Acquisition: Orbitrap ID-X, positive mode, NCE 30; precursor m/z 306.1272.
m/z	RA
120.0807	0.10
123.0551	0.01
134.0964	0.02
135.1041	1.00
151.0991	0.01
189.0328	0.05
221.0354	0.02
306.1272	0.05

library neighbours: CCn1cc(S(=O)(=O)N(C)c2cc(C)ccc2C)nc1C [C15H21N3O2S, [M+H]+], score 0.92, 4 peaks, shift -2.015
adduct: [M+H]+
candidate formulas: C15H19N3O2S (+0.4 ppm), C14H21ClFNO3 (+1.7 ppm), C23H15N (-1.7 ppm), C10H22F3N3S2 (-2.6 ppm), C12H17F6NO (-4.9 ppm); 20 CHNOPSFCl formulas within 5 ppm
formula: C15H19N3O2S
smiles: CCc1cccc(C)c1NS(=O)(=O)c1cnc2n1CCC2
